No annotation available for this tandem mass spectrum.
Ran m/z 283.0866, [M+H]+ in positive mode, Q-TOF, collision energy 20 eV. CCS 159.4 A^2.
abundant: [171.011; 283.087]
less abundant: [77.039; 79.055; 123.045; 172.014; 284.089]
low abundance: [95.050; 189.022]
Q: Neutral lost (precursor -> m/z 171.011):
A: C4H8N4
Q: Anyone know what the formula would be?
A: C11H14N4O3S
Q: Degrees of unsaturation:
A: 7
Q: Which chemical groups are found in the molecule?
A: methoxy, aniline nitrogen, sulfonamide, benzene ring
Q: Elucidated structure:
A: CCc1n[nH]c(NS(=O)(=O)c2ccccc2OC)n1
